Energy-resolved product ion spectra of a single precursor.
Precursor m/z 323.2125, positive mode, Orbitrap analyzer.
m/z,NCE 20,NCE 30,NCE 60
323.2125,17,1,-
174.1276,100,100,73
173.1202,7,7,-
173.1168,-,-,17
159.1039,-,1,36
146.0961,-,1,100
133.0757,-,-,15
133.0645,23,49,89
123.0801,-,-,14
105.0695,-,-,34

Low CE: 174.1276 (C12H16N+) most intense. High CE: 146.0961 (C10H12N+) most intense.
Which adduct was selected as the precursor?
[M+H]+
Elemental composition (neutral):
C21H26N2O
Structure, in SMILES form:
Cc1ccc(C(=O)NCCc2ccc3c(c2)CCCN3C)cc1C
